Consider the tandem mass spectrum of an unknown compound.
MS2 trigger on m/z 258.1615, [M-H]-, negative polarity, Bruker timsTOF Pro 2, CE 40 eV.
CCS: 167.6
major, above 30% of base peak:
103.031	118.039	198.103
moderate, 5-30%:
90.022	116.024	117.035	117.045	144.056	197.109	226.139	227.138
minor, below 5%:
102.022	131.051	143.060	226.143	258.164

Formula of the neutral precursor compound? C15H21N3O
Translate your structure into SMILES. C(#N)c1ccc(NCC2(CCOC)CCCC2)cn1
